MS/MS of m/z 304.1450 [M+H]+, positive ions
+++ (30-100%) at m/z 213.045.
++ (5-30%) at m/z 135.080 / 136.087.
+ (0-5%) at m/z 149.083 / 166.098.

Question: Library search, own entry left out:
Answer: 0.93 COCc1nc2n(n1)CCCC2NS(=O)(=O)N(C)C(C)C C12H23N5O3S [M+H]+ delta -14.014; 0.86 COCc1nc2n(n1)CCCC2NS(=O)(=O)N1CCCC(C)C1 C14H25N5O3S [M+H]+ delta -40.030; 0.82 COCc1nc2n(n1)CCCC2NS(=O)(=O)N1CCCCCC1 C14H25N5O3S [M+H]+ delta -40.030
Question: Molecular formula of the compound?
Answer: C11H21N5O3S
Question: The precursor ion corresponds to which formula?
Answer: C11H22N5O3S+
Question: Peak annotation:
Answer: 213.045 C7H9N4O2S+, 166.098 C8H12N3O+, 136.087 C7H10N3+
Question: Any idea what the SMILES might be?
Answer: CCN(C)S(=O)(=O)NC1CCCn2nc(COC)nc21
Question: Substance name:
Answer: ethyl({[2-(methoxymethyl)-5H,6H,7H,8H-[1,2,4]triazolo[1,5-a]pyridin-8-yl]sulfamoyl})methylamine
Question: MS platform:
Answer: Bruker timsTOF Pro 2
Question: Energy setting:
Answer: 40 eV
Question: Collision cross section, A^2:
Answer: 165.5
